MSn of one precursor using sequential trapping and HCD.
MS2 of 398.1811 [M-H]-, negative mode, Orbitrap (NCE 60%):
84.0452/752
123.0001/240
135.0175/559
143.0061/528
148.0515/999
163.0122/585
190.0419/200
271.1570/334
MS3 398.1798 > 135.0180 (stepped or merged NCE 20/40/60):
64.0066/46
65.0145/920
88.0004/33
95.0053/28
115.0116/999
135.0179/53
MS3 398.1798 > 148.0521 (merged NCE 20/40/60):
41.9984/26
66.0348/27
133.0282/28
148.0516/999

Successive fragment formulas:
C18H23F3N5O2- -(C11H17F3N2O)-> C7H6N3O-
1. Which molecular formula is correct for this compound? C18H24F3N5O2
2. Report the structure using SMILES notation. O=C(Nc1cn(CC(F)(F)F)nc1C1CC1)N1CCC(N2CCCC2=O)CC1
